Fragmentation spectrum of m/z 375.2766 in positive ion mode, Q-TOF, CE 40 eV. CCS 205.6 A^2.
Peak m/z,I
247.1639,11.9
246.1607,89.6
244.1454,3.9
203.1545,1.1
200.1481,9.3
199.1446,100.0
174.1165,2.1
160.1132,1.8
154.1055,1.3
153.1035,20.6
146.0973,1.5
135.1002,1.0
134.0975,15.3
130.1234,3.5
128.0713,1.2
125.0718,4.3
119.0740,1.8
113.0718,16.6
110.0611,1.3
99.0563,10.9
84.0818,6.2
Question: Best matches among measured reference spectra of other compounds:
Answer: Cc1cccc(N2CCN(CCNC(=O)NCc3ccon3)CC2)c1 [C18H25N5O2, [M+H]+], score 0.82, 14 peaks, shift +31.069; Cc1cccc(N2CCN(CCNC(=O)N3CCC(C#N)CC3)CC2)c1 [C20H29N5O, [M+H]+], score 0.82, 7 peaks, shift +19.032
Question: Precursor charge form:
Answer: [M+H]+
Question: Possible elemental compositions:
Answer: C21H34N4O2 (+3.1 ppm), C21H42OS2 (+4.3 ppm), C20H38O6 (+6.6 ppm), C18H35F5N2 (-7.3 ppm), C19H33F3N4 (+9.6 ppm); 17 CHNOPSFCl formulas within 10 ppm
Question: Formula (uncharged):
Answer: C21H34N4O2
Question: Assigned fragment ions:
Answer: 246.1607 C14H20N3O+; 199.1446 C10H19N2O2+; 153.1035 C8H13N2O+
Question: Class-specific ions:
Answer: 84.0818 = tetrahydropyridinium (piperidine type)
Question: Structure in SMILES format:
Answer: CCOC1CCN(C(=O)NCCN2CCN(c3cccc(C)c3)CC2)CC1
Question: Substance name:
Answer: 4-ethoxy-N-{2-[4-(3-methylphenyl)piperazin-1-yl]ethyl}piperidine-1-carboxamide
